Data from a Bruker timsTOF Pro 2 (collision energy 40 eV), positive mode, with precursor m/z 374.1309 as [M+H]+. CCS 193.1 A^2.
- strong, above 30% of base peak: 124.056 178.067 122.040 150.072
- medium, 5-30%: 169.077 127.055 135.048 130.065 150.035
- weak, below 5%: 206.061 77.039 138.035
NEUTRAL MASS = 373.1227
PRECURSOR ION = C22H17FN3O2+
FRAGMENTS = 178.067 C10H9FNO+, 150.072 C9H9FN+, 127.055 C10H7+, 124.056 C7H7FN+, 122.040 C7H5FN+
DIAGNOSTIC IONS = 77.039 = phenyl
FORMULA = C22H16FN3O2
RDBE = 16
GROUPS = lactam, benzene ring, aryl fluoride
SMILES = O=C1CC(c2nc(-c3ccc4ccccc4c3)no2)CN1c1ccccc1F
